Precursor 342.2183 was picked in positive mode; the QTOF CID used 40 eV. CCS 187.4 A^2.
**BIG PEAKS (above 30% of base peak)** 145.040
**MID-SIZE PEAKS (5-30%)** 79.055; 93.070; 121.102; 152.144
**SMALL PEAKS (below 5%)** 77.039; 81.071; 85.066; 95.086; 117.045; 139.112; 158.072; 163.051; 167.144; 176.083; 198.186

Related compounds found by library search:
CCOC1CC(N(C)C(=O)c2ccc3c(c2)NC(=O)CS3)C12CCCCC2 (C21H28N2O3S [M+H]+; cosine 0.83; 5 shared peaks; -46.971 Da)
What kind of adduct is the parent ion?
[M+H]+
Elemental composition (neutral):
C20H27N3O2
Putative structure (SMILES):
CCOC1CC(N(C)C(=O)c2c[nH]c3cccnc23)C12CCCCC2
Chemical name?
N-{3-ethoxyspiro[3.5]nonan-1-yl}-N-methyl-1H-pyrrolo[3,2-b]pyridine-3-carboxamide
